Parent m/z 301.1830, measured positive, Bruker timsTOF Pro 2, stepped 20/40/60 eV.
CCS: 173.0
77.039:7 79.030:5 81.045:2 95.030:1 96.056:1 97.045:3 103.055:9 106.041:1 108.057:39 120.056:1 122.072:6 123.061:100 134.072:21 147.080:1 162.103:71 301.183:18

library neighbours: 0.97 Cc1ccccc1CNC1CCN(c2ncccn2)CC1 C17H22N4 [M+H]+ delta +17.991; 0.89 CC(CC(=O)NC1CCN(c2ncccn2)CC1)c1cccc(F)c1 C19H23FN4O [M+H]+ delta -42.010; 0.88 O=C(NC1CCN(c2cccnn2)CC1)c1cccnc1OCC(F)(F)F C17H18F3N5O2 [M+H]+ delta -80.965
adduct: [M+H]+
formula: C17H21FN4
precursor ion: C17H22FN4+
diagnostic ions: 77.039 = phenyl
groups: secondary amine, benzene ring, piperidine, pyrimidine, aryl fluoride
smiles: c1cc(F)c(C)cc1CNC1CCN(c2ncccn2)CC1
